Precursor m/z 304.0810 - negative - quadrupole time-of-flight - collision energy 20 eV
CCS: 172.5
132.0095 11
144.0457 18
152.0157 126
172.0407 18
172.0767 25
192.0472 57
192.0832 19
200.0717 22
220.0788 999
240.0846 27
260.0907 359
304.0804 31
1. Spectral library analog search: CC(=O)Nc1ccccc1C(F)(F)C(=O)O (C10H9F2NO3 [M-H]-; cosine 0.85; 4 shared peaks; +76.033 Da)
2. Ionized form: [M-H]-
3. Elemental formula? C13H14F3NO4
4. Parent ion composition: C13H13F3NO4-
5. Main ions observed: 260.0907 C12H13F3NO2-
6. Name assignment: 5-[(cyclobutylmethyl)(2,2,2-trifluoroethyl)carbamoyl]furan-3-carboxylic acid
7. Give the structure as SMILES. O=C(O)c1coc(C(=O)N(CC2CCC2)CC(F)(F)F)c1
